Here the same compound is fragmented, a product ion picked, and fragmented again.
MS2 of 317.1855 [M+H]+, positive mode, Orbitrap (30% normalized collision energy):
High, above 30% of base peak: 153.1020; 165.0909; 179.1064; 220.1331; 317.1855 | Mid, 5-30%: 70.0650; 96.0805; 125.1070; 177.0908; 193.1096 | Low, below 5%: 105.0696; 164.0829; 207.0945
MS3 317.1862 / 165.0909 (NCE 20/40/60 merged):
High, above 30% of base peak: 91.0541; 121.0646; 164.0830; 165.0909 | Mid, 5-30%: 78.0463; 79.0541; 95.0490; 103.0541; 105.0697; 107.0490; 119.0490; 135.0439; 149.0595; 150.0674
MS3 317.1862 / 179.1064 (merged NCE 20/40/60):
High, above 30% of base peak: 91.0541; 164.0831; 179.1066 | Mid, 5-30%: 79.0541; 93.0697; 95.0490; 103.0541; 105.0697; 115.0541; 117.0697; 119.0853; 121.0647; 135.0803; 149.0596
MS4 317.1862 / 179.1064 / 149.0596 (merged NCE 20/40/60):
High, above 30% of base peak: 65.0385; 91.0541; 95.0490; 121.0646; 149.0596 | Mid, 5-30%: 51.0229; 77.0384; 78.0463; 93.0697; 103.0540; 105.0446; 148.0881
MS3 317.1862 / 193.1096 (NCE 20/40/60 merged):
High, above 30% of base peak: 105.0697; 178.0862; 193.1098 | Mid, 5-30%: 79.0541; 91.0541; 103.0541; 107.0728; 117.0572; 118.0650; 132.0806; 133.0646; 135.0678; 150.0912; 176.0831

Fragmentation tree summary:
C18H25N2O3+, minus C8H12N2O gives C10H13O2+
C18H25N2O3+, minus C7H10N2O gives C11H15O2+, minus C2H6 gives C9H9O2+
C18H25N2O3+, minus C7H10NO gives C11H15NO2+
What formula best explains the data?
C18H24N2O3
Resolved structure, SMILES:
COc1cc2c(cc1OC)CN(C1CCN(C3CC3)C1=O)CC2
